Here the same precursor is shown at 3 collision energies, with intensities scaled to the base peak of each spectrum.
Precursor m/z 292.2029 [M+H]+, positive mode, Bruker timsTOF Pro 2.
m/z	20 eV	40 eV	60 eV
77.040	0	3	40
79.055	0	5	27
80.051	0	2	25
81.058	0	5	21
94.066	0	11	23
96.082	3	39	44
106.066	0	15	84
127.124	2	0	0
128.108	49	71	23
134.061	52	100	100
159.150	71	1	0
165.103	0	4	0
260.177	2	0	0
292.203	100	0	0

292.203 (C16H26N3O2+) dominates at low energy and 134.061 (C8H8NO+) at high energy.
Can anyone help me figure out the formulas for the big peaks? 159.150 C8H19N2O+; 134.061 C8H8NO+; 128.108 C7H14NO+; 106.066 C7H8N+; 96.082 C6H10N+; 94.066 C6H8N+; 81.058 C5H7N+; 80.051 C5H6N+. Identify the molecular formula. C16H25N3O2. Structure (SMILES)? COC1CC(CN(C)C(=O)Cc2ccc(C)nc2)N(C)C1. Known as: N-{[(2S,4S)-4-methoxy-1-methylpyrrolidin-2-yl]methyl}-N-methyl-2-(6-methylpyridin-3-yl)acetamide.
